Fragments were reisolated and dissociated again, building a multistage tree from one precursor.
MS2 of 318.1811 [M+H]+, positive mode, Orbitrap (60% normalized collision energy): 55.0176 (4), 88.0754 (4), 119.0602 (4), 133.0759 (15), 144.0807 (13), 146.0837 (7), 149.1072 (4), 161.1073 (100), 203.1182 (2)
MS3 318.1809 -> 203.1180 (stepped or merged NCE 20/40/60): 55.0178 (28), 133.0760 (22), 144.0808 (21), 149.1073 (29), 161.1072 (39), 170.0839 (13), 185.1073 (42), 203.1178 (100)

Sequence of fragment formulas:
C17H24N3O3+ -(C5H9NO2)-> C12H15N2O+
{"formula": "C17H23N3O3", "smiles": "CC1(C)Nc2ccccc2N(CCC(=O)N2CCOCC2)C1=O"}
